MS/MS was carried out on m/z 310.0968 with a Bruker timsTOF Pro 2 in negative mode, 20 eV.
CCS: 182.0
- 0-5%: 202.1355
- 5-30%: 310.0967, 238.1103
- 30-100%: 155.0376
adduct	[M-H]-
formula	C14H18ClN3O3
groups	carboxylic acid; amide; piperidine; pyrimidine; aryl chloride
smiles	CC(C)c1ncc(Cl)c(C(=O)N2CCCCC2C(=O)O)n1
name	1-[5-chloro-2-(propan-2-yl)pyrimidine-4-carbonyl]piperidine-2-carboxylic acid
